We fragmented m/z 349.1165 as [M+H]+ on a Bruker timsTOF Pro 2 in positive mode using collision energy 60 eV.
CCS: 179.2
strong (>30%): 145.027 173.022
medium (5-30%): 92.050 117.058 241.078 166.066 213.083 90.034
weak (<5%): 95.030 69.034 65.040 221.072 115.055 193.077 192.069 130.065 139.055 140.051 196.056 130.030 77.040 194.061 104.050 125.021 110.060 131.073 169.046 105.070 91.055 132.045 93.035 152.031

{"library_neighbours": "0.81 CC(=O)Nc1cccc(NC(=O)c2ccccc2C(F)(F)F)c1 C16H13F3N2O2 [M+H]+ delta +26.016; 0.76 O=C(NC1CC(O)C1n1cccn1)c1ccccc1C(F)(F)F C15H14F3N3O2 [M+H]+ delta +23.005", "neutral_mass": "348.1086", "formula": "C18H15F3N2O2", "precursor_ion": "C18H16F3N2O2+", "fragments": "173.022 C8H4F3O+; 145.027 C7H4F3+; 117.058 C8H7N+; 90.034 C6H4N+; 69.034 C4H5O+", "rdbe": "11", "smiles": "O=C(Nc1cccc(NC(=O)C2CC2)c1)c1ccccc1C(F)(F)F"}
